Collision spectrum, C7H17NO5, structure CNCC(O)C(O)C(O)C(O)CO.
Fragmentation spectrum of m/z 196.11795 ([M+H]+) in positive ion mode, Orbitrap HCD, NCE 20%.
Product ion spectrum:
44.04961   11 [C2H6N+]
58.06522   6 [C3H8N+]
69.03355   4 [C4H5O+]
74.06011   5 [C3H8NO+]
146.00717   4
178.10782   29 [C7H16NO4+]
196.11821   100 [C7H18NO5+]
